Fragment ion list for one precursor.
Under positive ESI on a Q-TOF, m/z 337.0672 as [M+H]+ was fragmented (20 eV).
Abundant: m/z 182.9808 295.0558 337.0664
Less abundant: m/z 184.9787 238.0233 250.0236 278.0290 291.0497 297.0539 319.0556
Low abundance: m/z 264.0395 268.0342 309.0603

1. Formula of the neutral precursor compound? C14H17BrN4O
2. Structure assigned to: N-(2-{1-[(2-bromo-3-methylphenyl)methyl]-1H-1,2,3-triazol-4-yl}ethyl)acetamide
3. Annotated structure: CC(=O)NCCc1cn(Cc2cccc(C)c2Br)nn1
